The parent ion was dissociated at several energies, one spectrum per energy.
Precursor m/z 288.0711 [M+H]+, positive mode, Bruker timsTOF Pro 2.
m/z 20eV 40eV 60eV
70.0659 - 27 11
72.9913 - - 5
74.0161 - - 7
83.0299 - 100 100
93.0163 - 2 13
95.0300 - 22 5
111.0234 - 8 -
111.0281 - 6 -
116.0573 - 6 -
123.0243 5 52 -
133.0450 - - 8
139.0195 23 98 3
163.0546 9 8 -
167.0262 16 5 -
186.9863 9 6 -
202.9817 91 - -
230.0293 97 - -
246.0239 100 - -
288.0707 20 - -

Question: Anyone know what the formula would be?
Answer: C12H14FNO4S
Question: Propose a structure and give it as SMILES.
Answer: C=CCN(CC)S(=O)(=O)c1cc(F)cc(C(=O)O)c1
Question: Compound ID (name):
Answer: 3-[ethyl(prop-2-en-1-yl)sulfamoyl]-5-fluorobenzoic acid
